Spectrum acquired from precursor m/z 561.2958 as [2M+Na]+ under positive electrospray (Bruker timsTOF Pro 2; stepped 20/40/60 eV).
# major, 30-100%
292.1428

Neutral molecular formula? C16H19N3O. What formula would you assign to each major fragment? 292.1428 C16H19N3NaO+.
